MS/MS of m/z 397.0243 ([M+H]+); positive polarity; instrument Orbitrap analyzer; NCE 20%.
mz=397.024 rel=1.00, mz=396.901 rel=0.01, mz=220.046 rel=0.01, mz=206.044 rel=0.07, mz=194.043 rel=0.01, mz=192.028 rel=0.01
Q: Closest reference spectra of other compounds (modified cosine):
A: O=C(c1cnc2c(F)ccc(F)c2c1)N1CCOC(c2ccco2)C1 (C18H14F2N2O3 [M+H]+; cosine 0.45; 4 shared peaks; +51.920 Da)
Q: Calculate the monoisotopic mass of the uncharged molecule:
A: 396.0169
Q: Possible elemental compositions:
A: C17H14ClFN2O2S2 (+0.2 ppm), C23H6F2N2OS (+0.3 ppm), C11H15F3O8S2 (+2.5 ppm), C12H9ClF4N6OS (-3.3 ppm), C18H6F6N2S (+3.6 ppm); 126 CHNOPSFCl formulas within 5 ppm
Q: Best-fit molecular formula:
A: C17H14ClFN2O2S2
Q: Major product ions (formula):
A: 206.044 C11H9FNS+
Q: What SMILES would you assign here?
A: O=S(=O)(NCCc1csc(-c2ccc(F)cc2)n1)c1cccc(Cl)c1
